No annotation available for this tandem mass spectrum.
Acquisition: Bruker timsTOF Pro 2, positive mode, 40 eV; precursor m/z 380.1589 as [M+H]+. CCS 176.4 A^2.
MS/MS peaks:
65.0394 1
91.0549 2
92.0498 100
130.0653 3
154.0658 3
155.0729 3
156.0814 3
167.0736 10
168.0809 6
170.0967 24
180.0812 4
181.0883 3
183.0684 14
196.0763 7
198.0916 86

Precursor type [M+H]+; M(neutral) = 380.1589 - 1.0073 = 379.1516 Da.
Elemental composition C19H20F3N3O2 (+2.3 ppm, RDBE 10), picked from 95 formulas within 10 ppm.
Going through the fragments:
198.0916 C13H12NO+, loss of C6H9F3N2O
183.0684 C12H9NO+, loss of C7H12F3N2O
170.0967 C12H12N+, loss of C7H9F3N2O2
168.0809 C12H10N+, loss of C7H11F3N2O2
92.0498 C6H6N+, loss of C13H15F3N2O2
Substructure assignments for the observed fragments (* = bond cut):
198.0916 *Cc1ccccc1OCc1cccnc1
183.0684 *c1ccccc1OCc1cccnc1
92.0498 *Cc1cccnc1
Name: 4-({2-[(pyridin-3-yl)methoxy]phenyl}methyl)-1-(2,2,2-trifluoroethyl)piperazin-2-one; Formula: C19H20F3N3O2; SMILES: O=C1CN(Cc2ccccc2OCc2cccnc2)CCN1CC(F)(F)F
